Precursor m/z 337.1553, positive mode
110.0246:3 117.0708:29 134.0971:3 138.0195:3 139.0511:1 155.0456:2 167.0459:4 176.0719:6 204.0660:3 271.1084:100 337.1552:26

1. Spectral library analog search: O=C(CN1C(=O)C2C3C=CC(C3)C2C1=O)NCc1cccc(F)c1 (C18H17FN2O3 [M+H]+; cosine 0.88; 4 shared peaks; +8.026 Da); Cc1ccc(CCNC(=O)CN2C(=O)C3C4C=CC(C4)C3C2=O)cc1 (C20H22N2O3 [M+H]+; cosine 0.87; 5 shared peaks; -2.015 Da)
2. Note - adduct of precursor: [M+H]+
3. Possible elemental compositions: C14H25ClF4O2 (+0.3 ppm), C15H23F3N2OS (-0.9 ppm), C20H20N2O3 (+1.9 ppm), C16H24F3O2P (+4.2 ppm), C15H20F4N2O2 (+5.7 ppm); 52 CHNOPSFCl formulas within 10 ppm
4. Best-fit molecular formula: C20H20N2O3
5. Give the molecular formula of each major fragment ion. 271.1084 C15H15N2O3+, 176.0719 C10H10NO2+, 117.0708 C9H9+
6. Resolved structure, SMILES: c1cccc2c1CC2CNC(=O)CN1C(=O)C2C3C=CC(C3)C2C1=O
7. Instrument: Bruker timsTOF Pro 2
8. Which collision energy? 20 eV
9. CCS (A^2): 178.5
